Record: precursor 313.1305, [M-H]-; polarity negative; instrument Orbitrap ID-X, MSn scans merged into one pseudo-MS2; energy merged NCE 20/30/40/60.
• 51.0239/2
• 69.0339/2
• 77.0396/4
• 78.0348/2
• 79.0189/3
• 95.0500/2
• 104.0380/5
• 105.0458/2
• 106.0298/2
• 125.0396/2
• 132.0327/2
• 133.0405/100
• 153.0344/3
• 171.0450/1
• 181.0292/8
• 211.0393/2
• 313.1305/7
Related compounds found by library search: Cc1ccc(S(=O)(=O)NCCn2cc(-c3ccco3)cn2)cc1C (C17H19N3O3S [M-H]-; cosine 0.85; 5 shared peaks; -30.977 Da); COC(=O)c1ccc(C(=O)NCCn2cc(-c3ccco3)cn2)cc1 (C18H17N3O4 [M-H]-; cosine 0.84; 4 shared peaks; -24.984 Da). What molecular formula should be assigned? C16H18N4O3. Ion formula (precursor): C16H17N4O3-. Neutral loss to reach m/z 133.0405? C9H12N2O2. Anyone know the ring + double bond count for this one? 10. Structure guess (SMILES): Cc1noc(C)c1CC(=O)NCCn1cc(-c2ccoc2)cn1.
